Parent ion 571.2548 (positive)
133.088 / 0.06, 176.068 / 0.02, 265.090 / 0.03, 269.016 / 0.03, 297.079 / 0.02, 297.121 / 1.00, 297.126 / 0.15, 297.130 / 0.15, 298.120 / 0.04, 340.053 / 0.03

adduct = [2M+Na]+
formula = C15H18N2O3
smiles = COC(=O)NCC(=O)N1Cc2ccccc2C2(CC2)C1
instrument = Bruker timsTOF Pro 2
collision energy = 40 eV
ccs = 232.2
